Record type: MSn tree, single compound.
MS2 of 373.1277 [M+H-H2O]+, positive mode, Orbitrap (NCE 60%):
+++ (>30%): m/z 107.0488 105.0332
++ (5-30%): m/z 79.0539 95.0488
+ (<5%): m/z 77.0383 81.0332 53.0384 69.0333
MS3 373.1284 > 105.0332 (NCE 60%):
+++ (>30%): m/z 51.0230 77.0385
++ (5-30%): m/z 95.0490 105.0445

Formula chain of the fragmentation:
C20H21O7+ -(C13H16O6)-> C7H5O+
Question: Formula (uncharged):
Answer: C20H22O8
Question: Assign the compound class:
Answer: Organic oxygen compounds > Organooxygen compounds > Carbohydrates and carbohydrate conjugates
Question: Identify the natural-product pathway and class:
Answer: Shikimates and Phenylpropanoids; Phenolic acids (C6-C1); Simple phenolic acids
Question: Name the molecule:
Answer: Populin
Question: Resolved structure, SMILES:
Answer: c1ccccc1C(=O)OCC1OC(Oc2ccccc2CO)C(O)C(O)C1O
